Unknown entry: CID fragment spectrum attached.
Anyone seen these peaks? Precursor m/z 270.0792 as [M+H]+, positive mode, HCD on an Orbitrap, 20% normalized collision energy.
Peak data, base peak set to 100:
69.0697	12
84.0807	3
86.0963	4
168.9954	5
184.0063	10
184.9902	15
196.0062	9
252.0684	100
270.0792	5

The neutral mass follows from [M+H]+ as 270.0792 - 1.0073 = 269.0719 Da.
Candidate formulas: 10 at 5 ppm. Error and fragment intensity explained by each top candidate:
C10H17F2NOS2 -0.1 ppm, 100%
C12H15NO4S -0.9 ppm, 100%
C10H9F2N5O2 -1.9 ppm, 79%
C7H16ClN5O2S +2.2 ppm, 87%
C13H8FN5O +2.4 ppm, 77%
Tie-break: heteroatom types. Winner C12H15NO4S (-0.9 ppm, RDBE 6); runner-up C10H17F2NOS2 needs more element kinds.
Assigned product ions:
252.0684 C12H14NO3S+, loss of water (H2O)
196.0062 C8H6NO3S+, loss of C4H10O
184.9902 C7H5O4S+, loss of piperidine (C5H11N)
184.0063 C7H6NO3S+, loss of C5H10O
69.0697 C5H9+, loss of C7H7NO4S
Which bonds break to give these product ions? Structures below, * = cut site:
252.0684 *C(=O)c1ccccc1S(=O)(=O)N1CCCCC1
184.9902 *S(=O)(=O)c1ccccc1C(=O)O
69.0697 *CCCCC*
Everything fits O=C(O)c1ccccc1S(=O)(=O)N1CCCCC1, a C12H15NO4S molecule.
